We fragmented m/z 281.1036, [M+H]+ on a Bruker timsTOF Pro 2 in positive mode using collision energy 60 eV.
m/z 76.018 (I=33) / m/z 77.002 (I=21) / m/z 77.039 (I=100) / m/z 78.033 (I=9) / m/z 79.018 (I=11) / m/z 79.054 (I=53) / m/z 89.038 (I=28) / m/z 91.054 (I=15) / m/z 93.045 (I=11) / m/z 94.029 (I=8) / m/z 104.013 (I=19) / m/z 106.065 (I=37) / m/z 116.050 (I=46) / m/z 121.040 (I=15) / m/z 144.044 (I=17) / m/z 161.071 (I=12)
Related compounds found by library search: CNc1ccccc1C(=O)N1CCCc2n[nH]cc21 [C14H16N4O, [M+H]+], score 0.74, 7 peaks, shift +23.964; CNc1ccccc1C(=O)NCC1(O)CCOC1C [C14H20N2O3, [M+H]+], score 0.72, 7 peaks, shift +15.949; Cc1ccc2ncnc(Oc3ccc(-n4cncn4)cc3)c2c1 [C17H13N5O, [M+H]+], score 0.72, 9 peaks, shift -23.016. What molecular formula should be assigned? C15H12N4O2. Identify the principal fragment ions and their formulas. 77.039 C6H5+; 77.002 C5HO+; 76.018 C5H2N+. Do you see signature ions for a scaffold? 77.039 = phenyl. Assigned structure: Cc1cccc2c(Oc3cncc(C(N)=O)c3)ncnc12. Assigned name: 5-[(8-methylquinazolin-4-yl)oxy]pyridine-3-carboxamide.
